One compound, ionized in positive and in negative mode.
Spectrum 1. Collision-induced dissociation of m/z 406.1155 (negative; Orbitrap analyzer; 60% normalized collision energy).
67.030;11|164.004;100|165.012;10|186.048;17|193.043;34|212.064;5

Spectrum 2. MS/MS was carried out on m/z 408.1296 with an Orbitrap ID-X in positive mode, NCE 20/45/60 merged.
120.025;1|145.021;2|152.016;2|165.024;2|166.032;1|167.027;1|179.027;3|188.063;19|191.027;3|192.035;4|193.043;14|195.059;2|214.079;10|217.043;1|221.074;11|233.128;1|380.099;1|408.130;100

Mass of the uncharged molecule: 407.1228 from 406.1155 as [M-H]-; 407.1223 from 408.1296 as [M+H]+.
Neutral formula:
C18H19F2N5O2S
What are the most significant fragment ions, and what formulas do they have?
from the [M+H]+ precursor, 221.074 C11H13N2OS+; 214.079 C9H10F2N3O+; 193.043 C9H9N2OS+; 191.027 C9H7N2OS+; 188.063 C7H8F2N3O+
Any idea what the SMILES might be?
CCOc1cccc2sc(N3CCN(c4nc(C(F)F)cc(=O)[nH]4)CC3)nc12
